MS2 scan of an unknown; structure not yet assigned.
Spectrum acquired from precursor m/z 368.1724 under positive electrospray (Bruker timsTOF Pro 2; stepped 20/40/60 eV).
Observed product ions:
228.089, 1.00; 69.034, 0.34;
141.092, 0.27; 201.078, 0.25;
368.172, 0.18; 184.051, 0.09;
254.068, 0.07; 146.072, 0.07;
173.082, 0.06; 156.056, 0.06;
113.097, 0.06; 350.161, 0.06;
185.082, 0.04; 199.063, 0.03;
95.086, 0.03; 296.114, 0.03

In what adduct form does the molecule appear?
[M+H]+
Monoisotopic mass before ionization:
367.1644
What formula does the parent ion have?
C19H22N5O3+
Which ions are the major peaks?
228.089 C11H10N5O+, 141.092 C8H13O2+, 69.034 C4H5O+
Annotation, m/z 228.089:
C11H10N5O+
Seeing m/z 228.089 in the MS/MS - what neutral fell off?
C8H12O2
Give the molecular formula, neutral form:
C19H21N5O3
DBE:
12
Functional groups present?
amide, benzene ring, pyrazole, pyrimidine
Proposed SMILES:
CC(C)C1OCCC1C(=O)Nc1ccccc1-n1ncc2c(=O)[nH]cnc21
